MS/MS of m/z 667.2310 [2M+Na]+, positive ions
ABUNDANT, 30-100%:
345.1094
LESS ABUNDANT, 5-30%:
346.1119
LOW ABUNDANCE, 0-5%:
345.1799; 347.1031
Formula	C15H19ClN4O2
Precursor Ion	C30H38Cl2N8NaO4+
Rdbe	8
Instrument	Bruker timsTOF Pro 2
Collision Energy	40 eV
Ccs	245.6
